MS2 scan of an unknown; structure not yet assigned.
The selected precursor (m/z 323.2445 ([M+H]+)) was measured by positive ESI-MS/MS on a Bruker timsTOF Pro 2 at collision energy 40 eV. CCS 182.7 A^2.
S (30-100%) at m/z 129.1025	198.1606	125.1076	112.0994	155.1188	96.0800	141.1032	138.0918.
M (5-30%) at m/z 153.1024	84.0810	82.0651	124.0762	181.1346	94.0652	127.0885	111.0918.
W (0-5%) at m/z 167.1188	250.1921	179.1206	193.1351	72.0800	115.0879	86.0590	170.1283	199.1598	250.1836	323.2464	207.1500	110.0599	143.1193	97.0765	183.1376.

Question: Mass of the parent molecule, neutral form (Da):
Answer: 322.2369
Question: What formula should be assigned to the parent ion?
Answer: C17H31N4O2+
Question: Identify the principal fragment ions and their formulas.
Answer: 198.1606 C10H20N3O+; 155.1188 C8H15N2O+; 129.1025 C6H13N2O+; 125.1076 C7H13N2+; 112.0994 C6H12N2+
Question: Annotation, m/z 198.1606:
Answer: C10H20N3O+
Question: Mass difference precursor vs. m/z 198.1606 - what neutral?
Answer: C7H11NO
Question: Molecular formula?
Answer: C17H30N4O2
Question: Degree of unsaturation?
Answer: 5
Question: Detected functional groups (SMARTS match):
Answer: amide; tertiary amine
Question: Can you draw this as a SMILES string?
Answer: C1CN(CC(=O)N(C)C)CCN(Cc2ncc(C(C)(C)C)o2)C1
Question: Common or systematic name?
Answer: 2-{4-[(5-tert-butyl-1,3-oxazol-2-yl)methyl]-1,4-diazepan-1-yl}-N,N-dimethylacetamide
